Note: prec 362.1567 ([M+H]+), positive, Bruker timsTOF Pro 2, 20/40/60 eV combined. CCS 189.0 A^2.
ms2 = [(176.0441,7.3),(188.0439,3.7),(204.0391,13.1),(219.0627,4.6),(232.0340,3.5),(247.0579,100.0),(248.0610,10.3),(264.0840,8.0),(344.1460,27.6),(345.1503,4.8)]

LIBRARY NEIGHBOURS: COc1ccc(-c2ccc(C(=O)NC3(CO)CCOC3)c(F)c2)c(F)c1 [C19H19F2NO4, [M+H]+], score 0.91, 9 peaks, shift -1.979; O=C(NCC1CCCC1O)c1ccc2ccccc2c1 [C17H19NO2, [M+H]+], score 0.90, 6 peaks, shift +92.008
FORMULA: C20H21F2NO3
FRAGMENTS: 344.1460 C20H20F2NO2+; 264.0840 C14H12F2NO2+; 247.0579 C14H9F2O2+; 232.0340 C13H6F2O2+; 219.0627 C13H9F2O+; 204.0391 C12H6F2O+; 188.0439 C12H6F2+; 176.0441 C11H6F2+
NEUTRAL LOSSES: H2O (water) to 344.1460
RDBE: 10
SMILES: COc1ccc(-c2ccc(C(=O)NCCC3(O)CCC3)c(F)c2)c(F)c1
